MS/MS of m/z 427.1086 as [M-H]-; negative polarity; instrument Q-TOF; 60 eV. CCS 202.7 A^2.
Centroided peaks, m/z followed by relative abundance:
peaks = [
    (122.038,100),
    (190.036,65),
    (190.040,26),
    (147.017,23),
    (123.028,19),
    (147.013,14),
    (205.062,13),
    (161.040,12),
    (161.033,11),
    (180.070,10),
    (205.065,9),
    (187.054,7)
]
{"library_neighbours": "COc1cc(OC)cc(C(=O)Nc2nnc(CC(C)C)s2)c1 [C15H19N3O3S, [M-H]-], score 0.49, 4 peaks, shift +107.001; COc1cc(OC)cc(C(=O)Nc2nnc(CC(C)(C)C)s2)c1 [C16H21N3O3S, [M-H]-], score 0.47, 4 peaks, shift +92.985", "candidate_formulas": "C20H20N4O5S (+1.0 ppm), C19H25ClN2O5S (-3.3 ppm), C15H28Cl2F2O7 (-5.0 ppm), C12H23Cl2FN10S (-7.1 ppm); 261 CHNOPSFCl formulas within 10 ppm", "formula": "C20H20N4O5S", "smiles": "o1c(SC(C(=O)NC(=O)NC)c2ccccc2)nnc1-c1cc(OC)cc(OC)c1"}
